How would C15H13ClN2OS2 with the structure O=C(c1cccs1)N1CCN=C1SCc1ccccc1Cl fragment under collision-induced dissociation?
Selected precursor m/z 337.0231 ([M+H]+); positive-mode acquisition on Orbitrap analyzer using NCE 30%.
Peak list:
high: 110.990 / 125.015 | mid: 154.032 / 234.998 | low: 337.023
